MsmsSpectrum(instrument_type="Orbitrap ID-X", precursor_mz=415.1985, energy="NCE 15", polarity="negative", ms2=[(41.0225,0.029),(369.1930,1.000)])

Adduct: [M+HCOO]-
Candidate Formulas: C20H26N4O3 (-0.5 ppm), C19H34Cl2F2 (-0.7 ppm), C12H28ClFN8O2 (-1.3 ppm), C15H26F4N4O2 (+3.0 ppm), C15H35ClN4S2 (+3.1 ppm); 28 CHNOPSFCl formulas within 5 ppm
Formula: C20H26N4O3
Rdbe: 10
Groups: amide; benzene ring; pyrrolidine; imidazole
Smiles: Cn1c(=O)[nH]c2ccc(C(=O)NC3CCN(C(=O)C4CCCCC4)C3)cc21
